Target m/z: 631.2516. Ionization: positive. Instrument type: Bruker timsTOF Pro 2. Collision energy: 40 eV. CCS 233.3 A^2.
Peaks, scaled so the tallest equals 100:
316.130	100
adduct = [2M+H]+
formula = C16H17N3O4
